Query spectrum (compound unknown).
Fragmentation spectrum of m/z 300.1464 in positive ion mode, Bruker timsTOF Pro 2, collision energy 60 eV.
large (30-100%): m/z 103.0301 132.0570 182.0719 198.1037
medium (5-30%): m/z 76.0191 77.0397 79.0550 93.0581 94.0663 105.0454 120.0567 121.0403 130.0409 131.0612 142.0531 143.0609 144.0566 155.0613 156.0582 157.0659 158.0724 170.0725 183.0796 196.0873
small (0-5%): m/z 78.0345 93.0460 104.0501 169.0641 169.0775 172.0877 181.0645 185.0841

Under [M+H]+, neutral M equals 300.1464 - 1.0073 = 299.1391 Da.
Considering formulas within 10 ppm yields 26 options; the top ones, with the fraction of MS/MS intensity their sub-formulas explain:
C12H18FN5O3 -0.8 ppm, 59%
C15H17N5O2 +3.0 ppm, 100%
C10H18ClN9 +5.9 ppm, 59%
C12H21N5O2S -8.3 ppm, 66%
C10H15F2N9 -9.1 ppm, 84%
m/z 156.0582: C9H6N3+ (C15H17N5O2); unassigned (C10H15F2N9).
Fragment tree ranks C15H17N5O2 first (+3.0 ppm, RDBE 10).
Which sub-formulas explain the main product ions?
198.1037 C12H12N3+, loss of C3H6N2O2
182.0719 C11H8N3+, loss of C4H10N2O2
156.0582 C9H6N3+, loss of C6H12N2O2
132.0570 C7H6N3+, loss of C8H12N2O2
103.0301 C6H3N2+, loss of C9H15N3O2
Interpreted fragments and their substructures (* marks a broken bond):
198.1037 *CC1(*)CCCN(c2cccc(C#N)n2)C1
182.0719 *C1(*)CCCN(c2cccc(C#N)n2)C1
103.0301 *c1cccc(C#N)n1
Compound: 6-{3-hydroxy-3-[(3-methyl-1,2,4-oxadiazol-5-yl)methyl]piperidin-1-yl}pyridine-2-carbonitrile. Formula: C15H17N5O2. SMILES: Cc1noc(CC2(O)CCCN(c3cccc(C#N)n3)C2)n1.
